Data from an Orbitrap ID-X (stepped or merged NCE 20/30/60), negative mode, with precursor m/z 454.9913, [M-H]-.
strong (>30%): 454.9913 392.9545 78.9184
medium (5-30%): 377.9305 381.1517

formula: C17H15BrClFN4O3
diagnostic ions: 78.9184 = bromide
name: Selumetinib
smiles: Cn1cnc2c(F)c(Nc3ccc(Br)cc3Cl)c(C(=O)NOCCO)cc21
